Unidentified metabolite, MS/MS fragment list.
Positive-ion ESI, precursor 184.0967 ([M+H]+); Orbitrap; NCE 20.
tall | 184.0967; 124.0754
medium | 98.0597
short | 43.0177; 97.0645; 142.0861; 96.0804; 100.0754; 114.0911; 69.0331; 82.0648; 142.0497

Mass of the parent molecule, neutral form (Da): 183.0895. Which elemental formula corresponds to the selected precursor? C9H14NO3+. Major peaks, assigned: 142.0861 C7H12NO2+, 124.0754 C7H10NO+, 98.0597 C5H8NO+, 43.0177 C2H3O+. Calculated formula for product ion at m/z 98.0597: C5H8NO+. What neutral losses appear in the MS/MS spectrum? C2H4O2 (acetic acid) to 124.0754. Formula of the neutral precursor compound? C9H13NO3. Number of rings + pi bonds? 4. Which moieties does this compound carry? carboxylic acid. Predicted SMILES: C(=O)(O)CC(C)c1c(C)noc1C.
